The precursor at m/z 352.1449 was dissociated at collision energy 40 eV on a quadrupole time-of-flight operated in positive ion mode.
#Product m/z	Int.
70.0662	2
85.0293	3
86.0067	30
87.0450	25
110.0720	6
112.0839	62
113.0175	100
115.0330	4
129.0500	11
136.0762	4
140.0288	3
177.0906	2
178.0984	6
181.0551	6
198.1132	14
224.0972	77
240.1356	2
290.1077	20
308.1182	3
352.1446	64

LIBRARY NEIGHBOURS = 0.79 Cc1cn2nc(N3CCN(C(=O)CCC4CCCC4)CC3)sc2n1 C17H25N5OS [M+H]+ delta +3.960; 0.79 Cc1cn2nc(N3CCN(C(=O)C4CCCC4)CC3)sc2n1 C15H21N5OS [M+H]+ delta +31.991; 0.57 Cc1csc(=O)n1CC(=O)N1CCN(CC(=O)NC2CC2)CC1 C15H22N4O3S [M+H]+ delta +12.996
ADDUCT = [M+H]+
FORMULA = C15H21N5O3S
FRAGMENTS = 290.1077 C13H16N5OS+; 224.0972 C9H14N5S+; 198.1132 C10H16NO3+; 181.0551 C7H9N4S+; 87.0450 C4H7O2+
SMILES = Cc1cn2nc(N3CCN(C(=O)CC4COCCO4)CC3)sc2n1
